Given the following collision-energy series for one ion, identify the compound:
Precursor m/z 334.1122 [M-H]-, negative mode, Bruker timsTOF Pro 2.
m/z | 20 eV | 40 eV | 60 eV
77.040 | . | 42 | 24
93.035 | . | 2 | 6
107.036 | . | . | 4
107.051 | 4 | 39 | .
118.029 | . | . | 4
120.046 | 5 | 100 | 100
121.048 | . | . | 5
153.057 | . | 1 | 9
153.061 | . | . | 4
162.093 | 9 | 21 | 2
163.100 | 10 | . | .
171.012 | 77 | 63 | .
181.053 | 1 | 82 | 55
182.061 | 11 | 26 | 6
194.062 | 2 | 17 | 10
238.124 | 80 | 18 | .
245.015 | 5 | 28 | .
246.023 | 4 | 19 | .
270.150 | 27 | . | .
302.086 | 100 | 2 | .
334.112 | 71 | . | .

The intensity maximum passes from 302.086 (C16H16NO3S-) at low energy to 120.046 (C7H6NO-) at high energy.
Question: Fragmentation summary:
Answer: 302.086 C16H16NO3S-; 246.023 C12H8NO3S-; 245.015 C12H7NO3S-; 171.012 C7H7O3S-; 162.093 C10H12NO-; 120.046 C7H6NO-; 107.051 C7H7O-; 77.040 C6H5-
Question: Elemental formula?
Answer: C17H21NO4S
Question: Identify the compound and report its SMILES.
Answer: COc1ccccc1S(=O)(=O)N(CC(C)C)c1cccc(O)c1
